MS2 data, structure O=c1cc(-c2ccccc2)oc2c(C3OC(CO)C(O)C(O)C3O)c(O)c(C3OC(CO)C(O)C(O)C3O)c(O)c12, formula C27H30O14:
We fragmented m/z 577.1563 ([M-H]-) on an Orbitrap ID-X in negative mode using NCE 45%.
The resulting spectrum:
    Peak m/z    Abundance   assignment
    191.0345            3
    280.0726            3    C17H12O4-
    281.0805            9    C17H13O4-
    295.0596            4    C17H11O5-
    307.0592            2    C18H11O5-
    308.0676            3    C18H12O5-
    309.0751           14    C18H13O5-
    321.0750            2    C19H13O5-
    337.0697          100    C19H13O6-
    339.0855            2    C19H15O6-
    349.0697            7    C20H13O6-
    367.0802           49    C20H15O7-
    379.0799            5    C21H15O7-
    397.0910            3    C21H17O8-
    457.1119            5   C23H21O10-
